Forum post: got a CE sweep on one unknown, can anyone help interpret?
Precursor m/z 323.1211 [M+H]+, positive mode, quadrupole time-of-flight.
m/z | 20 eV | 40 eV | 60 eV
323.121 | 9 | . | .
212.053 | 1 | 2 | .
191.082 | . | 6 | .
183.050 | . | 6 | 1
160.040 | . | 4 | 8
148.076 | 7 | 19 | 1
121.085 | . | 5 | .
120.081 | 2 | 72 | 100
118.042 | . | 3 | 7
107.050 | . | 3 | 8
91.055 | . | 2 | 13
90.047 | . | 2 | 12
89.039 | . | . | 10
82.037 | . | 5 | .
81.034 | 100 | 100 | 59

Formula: C16H16F2N2O3
Smiles: CNC(=O)c1ccc(CN(Cc2ccco2)C(=O)C(F)F)cc1
